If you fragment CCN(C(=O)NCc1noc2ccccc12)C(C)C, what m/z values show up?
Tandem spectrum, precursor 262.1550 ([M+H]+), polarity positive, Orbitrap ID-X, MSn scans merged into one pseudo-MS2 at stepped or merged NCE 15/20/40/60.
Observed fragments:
mz,intensity
41.0385,12
43.0542,14
44.0130,28
72.0441,79
114.0909,100
150.0549,4
178.0974,3
262.1550,12
